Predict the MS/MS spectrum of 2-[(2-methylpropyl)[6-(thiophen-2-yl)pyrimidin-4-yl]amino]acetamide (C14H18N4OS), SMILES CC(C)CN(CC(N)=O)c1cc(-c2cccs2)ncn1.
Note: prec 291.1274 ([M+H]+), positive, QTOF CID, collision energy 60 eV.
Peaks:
<peaks>
<Peak productMz="79.0293" i="102"/>
<Peak productMz="97.0113" i="79"/>
<Peak productMz="109.0114" i="115"/>
<Peak productMz="110.0068" i="155"/>
<Peak productMz="121.0114" i="70"/>
<Peak productMz="122.0082" i="46"/>
<Peak productMz="134.0067" i="637"/>
<Peak productMz="136.0223" i="182"/>
<Peak productMz="162.0251" i="61"/>
<Peak productMz="163.0334" i="240"/>
<Peak productMz="190.0441" i="999"/>
<Peak productMz="192.0414" i="63"/>
</peaks>
CCS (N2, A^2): 168.7
